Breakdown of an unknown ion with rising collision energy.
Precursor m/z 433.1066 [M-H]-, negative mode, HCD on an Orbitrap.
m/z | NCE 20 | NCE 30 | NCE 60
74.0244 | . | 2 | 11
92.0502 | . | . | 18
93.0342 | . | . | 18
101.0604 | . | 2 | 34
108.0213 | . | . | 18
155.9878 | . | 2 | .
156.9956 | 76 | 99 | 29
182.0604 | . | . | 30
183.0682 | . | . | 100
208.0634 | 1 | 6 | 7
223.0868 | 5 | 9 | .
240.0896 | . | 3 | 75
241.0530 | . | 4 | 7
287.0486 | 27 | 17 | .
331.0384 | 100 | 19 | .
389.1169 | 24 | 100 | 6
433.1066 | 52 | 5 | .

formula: C20H22N2O7S
class: Benzoic acids and derivatives
smiles: C(NC(=O)c1ccccc1NS(=O)(=O)c1ccc(OC(=O)C(C)(C)C)cc1)C(=O)O
name: Sivelestat
